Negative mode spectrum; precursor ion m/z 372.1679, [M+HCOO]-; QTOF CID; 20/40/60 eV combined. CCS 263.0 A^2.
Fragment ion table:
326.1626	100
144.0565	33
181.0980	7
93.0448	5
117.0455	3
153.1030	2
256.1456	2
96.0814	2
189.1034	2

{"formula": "C17H21N5O2", "name": "N-(4,4-diethyl-2-oxopyrrolidin-3-yl)-1-(pyridin-3-yl)-1H-pyrazole-4-carboxamide", "smiles": "CCC1(CC)CNC(=O)C1NC(=O)c1cnn(-c2cccnc2)c1"}
